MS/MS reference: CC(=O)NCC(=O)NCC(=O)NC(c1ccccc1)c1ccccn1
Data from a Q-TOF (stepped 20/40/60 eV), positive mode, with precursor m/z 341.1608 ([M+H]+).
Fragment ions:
167.074: 387
168.082: 999
185.108: 23
242.130: 61
341.162: 116
